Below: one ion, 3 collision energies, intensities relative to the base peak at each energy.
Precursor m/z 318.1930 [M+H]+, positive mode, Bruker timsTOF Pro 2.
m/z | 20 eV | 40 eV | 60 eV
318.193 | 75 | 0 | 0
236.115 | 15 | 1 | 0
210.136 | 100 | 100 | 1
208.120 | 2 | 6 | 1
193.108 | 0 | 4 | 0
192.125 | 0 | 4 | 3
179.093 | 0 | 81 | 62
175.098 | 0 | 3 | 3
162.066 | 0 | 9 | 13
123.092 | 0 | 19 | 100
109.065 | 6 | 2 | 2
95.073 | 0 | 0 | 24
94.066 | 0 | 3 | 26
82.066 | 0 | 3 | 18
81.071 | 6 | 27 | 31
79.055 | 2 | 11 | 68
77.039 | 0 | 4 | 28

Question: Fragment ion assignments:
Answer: 236.115 C10H14N5O2+, 210.136 C9H16N5O+, 179.093 C8H11N4O+, 162.066 C8H8N3O+, 95.073 C6H9N+, 94.066 C6H8N+, 82.066 C5H8N+, 81.071 C6H9+
Question: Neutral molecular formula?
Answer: C16H23N5O2
Question: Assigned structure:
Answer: CNC(=O)c1nc(C2CCN(C(=O)C3CC3C3CC3)CC2)n[nH]1
Question: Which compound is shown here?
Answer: 3-{1-[(1R,2S)-[1,1'-bi(cyclopropane)]-2-carbonyl]piperidin-4-yl}-N-methyl-1H-1,2,4-triazole-5-carboxamide
